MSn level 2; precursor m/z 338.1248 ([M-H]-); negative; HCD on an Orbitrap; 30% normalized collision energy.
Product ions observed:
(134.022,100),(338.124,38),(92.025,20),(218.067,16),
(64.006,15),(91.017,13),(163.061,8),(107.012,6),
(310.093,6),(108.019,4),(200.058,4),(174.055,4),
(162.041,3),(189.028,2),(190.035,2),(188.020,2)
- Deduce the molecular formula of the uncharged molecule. C17H17N5O3
- Proposed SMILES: CCOc1nccn2c(CNC(=O)c3ccc(C(C)=O)cc3)nnc12
